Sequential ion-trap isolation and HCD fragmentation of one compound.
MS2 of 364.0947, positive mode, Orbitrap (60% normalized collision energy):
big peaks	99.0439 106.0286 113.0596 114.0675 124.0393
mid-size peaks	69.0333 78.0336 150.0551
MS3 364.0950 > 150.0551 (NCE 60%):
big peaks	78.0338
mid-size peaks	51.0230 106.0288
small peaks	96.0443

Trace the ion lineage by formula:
C18H19ClNO5+ -(C10H11ClO3)-> C8H8NO2+
Precursor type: [M+H]+. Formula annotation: C18H18ClNO5. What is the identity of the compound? Etofibrate. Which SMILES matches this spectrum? CC(C)(Oc1ccc(Cl)cc1)C(=O)OCCOC(=O)c1cccnc1.
